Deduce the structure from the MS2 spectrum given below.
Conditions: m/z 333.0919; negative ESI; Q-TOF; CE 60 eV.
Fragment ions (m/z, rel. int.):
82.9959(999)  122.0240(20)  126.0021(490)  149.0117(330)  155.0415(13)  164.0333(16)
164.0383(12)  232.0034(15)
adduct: [M-H]-
formula: C16H18N2O4S
smiles: COc1ccc(OC(C)C)c(NC(=O)c2cc(C(N)=O)cs2)c1
